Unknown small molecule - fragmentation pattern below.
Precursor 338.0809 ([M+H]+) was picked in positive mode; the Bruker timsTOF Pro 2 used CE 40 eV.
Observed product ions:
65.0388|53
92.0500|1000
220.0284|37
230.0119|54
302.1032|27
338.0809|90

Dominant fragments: 230.0119 C11H5ClN3O+; 92.0500 C6H6N+. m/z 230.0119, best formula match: C11H5ClN3O+. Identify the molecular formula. C17H12ClN5O. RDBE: 14. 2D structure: O=c1c2cnn(-c3cccc(Cl)c3)c2ncn1Cc1ccccn1.
